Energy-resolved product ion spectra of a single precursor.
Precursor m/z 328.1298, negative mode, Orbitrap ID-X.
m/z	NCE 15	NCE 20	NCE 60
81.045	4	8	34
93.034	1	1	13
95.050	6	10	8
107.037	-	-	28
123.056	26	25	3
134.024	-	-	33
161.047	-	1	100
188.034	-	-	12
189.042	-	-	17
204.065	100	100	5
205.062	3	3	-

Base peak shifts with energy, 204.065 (C11H10NO3-) first, then 161.047 (C9H7NO2-) at the top of the ramp.
- Precursor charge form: [M-H]-
- Formula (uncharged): C17H19N3O4
- Predicted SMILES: COc1ccc(NC(=O)CCC(=O)NN=Cc2ccc(C)o2)cc1
